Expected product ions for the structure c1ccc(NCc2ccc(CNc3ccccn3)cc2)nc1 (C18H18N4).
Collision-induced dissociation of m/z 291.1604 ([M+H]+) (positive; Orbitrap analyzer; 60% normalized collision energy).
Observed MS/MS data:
# tall (above 30% of base peak)
96.0441	119.0727	197.1074
# medium (5-30%)
78.0335	79.0413	91.0539	103.0539	105.0444	107.0601	170.0964	182.0840	196.0996
